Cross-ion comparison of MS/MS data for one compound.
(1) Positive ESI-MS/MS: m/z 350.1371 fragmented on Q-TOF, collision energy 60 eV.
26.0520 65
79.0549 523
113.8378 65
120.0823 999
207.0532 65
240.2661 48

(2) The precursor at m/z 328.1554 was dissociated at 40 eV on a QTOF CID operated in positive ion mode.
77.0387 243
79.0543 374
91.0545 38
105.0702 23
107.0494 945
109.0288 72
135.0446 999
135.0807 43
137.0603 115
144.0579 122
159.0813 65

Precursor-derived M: 327.1479 from 350.1371 as [M+Na]+, 327.1481 from 328.1554 as [M+H]+.
Question: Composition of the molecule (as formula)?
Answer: C19H21NO4
Question: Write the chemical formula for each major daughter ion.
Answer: from the [M+H]+ precursor, 144.0579 C10H8O+; 135.0446 C8H7O2+; 107.0494 C7H7O+; 79.0543 C6H7+; 77.0387 C6H5+
Question: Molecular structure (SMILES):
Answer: COc1cccc(C2CC(O)CN2C(=O)c2ccoc2C2CC2)c1
